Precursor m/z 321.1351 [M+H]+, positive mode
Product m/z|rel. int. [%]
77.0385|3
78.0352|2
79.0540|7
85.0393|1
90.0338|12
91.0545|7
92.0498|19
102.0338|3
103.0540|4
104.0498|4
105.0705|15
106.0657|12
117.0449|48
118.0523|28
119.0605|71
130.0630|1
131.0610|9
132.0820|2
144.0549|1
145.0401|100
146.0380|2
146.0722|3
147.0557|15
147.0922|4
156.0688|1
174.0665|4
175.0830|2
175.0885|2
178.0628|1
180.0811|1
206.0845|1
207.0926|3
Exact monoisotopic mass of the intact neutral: 320.1273. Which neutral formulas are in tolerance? C12H22Cl2N6 (-1.5 ppm), C18H16N4O2 (+1.6 ppm), C18H24OS2 (+3.0 ppm), C14H24O6S (-4.8 ppm), C12H18F2N4O4 (-5.6 ppm); 54 CHNOPSFCl formulas within 10 ppm. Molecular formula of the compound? C18H16N4O2. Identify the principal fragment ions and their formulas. 145.0401 C8H5N2O+; 119.0605 C7H7N2+; 117.0449 C7H5N2+. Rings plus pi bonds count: 13. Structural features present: amide; lactam; benzene ring; pyridine; piperazine. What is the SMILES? O=C1NCCN(C(=O)c2c[nH]c3ncccc23)C1c1ccccc1. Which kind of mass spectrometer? Bruker timsTOF Pro 2. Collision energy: 60 eV. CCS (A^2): 182.0.
